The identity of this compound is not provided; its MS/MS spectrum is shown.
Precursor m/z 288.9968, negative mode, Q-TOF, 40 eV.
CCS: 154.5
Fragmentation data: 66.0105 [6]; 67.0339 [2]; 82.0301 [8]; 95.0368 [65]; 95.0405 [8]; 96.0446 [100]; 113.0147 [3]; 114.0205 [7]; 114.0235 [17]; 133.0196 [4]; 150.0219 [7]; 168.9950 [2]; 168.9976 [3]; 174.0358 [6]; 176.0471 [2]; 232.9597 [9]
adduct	[M-H]-
neutral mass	290.0041
fragments	133.0196 C2H5N4OS-; 95.0368 C3H3N4-; 66.0105 C2N3-
formula	C9H8ClFN4O2S
name	2-chloro-4-fluoro-N-(1-methyl-1H-1,2,4-triazol-5-yl)benzene-1-sulfonamide
smiles	Cn1ncnc1NS(=O)(=O)c1ccc(F)cc1Cl
